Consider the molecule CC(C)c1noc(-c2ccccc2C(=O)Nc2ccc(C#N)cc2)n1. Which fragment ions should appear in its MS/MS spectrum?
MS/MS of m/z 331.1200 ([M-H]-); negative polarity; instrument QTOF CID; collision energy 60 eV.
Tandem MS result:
mz,intensity,formula
81.044,5,C4H5N2-
83.061,16,C4H7N2-
102.035,33,C7H4N-
115.030,71,C7H3N2-
116.014,12,C7H2NO-
117.046,7,C7H5N2-
118.030,11,C7H4NO-
119.050,4,
142.040,13,C8H4N3-
143.025,90,C8H3N2O-
145.042,4,C8H5N2O-
146.025,100,
157.042,5,C9H5N2O-
158.048,13,
168.056,37,C10H6N3-
171.056,94,C10H7N2O-
185.072,20,C11H9N2O-
191.062,6,C13H7N2-
216.056,8,C14H6N3-
219.056,15,C14H7N2O-
Collision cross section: 179.8
